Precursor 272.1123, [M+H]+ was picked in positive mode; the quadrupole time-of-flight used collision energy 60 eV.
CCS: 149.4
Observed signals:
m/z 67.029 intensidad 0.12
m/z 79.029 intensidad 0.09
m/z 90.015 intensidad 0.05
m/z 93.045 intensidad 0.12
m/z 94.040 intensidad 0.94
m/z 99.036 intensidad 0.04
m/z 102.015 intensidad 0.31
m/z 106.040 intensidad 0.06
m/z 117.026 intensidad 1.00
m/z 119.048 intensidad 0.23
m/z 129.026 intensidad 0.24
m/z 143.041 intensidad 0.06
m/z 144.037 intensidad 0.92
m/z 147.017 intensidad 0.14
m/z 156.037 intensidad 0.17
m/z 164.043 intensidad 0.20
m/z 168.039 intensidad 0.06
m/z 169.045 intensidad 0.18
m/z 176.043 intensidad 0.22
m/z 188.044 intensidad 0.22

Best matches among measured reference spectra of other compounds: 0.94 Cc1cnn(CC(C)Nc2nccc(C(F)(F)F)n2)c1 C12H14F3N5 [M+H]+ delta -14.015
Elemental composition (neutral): C11H12F3N5
Assign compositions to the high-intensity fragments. 144.037 C5H4F2N3+, 129.026 C5H3F2N2+, 94.040 C4H4N3+
SMILES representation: CC(Cn1cccn1)Nc1nccc(C(F)(F)F)n1
Name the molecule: N-[1-(1H-pyrazol-1-yl)propan-2-yl]-4-(trifluoromethyl)pyrimidin-2-amine
